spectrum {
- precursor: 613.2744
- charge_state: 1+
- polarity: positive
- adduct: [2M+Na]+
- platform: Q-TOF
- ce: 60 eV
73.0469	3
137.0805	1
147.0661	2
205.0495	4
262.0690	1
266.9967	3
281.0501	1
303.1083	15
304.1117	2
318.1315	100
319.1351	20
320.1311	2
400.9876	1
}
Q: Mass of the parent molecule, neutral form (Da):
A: 295.1420
Q: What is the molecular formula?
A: C15H21NO5
Q: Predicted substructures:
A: ester, amide, methoxy, benzene ring
Q: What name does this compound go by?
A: (tert-butylcarbamoyl)methyl 2,3-dimethoxybenzoate
Q: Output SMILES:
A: COc1cccc(C(=O)OCC(=O)NC(C)(C)C)c1OC
